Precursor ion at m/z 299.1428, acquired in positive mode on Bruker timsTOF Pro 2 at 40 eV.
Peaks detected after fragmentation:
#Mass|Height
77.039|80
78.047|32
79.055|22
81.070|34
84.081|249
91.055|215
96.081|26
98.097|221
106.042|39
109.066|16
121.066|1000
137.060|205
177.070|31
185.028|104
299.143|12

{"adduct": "[M+H]+", "neutral_mass": "298.1351", "precursor_ion": "C14H23N2O3S+", "fragments": "185.028 C8H9O3S+; 121.066 C8H9O+; 106.042 C7H6O+; 98.097 C6H12N+; 91.055 C7H7+; 84.081 C5H10N+; 81.070 C6H9+; 77.039 C6H5+", "diagnostic_ions": "84.081 = tetrahydropyridinium (piperidine type), 77.039 = phenyl", "formula": "C14H22N2O3S", "rdbe": "5", "groups": "methoxy; secondary amine; sulfonamide; benzene ring; piperidine", "smiles": "COc1ccc(S(=O)(=O)NCC2CCCCN2)c(C)c1", "name": "4-methoxy-2-methyl-N-[(piperidin-2-yl)methyl]benzene-1-sulfonamide"}
